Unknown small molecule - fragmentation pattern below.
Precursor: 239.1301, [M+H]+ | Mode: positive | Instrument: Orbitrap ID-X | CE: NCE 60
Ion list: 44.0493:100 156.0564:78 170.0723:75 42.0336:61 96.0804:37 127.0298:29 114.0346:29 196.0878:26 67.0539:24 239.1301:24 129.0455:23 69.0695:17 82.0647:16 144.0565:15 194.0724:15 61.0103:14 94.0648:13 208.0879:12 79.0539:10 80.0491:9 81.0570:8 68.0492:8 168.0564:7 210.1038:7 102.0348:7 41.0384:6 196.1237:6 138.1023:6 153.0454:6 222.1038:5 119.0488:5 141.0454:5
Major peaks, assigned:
170.0723 C7H9FN3O+, 156.0564 C6H7FN3O+, 96.0804 C6H10N+, 44.0493 C2H6N+, 42.0336 C2H4N+
Formula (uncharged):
C11H15FN4O
Number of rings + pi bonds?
6
Translate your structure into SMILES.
Cc1nc(N2CC3CNCC3C2)[nH]c(=O)c1F
